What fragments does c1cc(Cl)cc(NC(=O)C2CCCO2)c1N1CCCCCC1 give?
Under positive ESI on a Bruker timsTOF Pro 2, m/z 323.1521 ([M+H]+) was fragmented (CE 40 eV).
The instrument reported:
       m/z      I [%] Annotation
================================
    71.050        100     C4H7O+
   145.076          7    C9H9N2+
   153.022          7  C7H6ClN2+
   155.038          9  C7H8ClN2+
   165.022          7  C8H6ClN2+
   166.029         11
   179.038         13  C9H8ClN2+
   181.053          4 C9H10ClN2+
   187.124         14  C12H15N2+
   188.131         11  C12H16N2+
   221.085         53 C12H14ClN2+
   223.100         31 C12H16ClN2+
   225.116         36 C12H18ClN2+
   234.092         17
   305.142         17 C17H22ClN2O+
   323.153         24 C17H24ClN2O2+
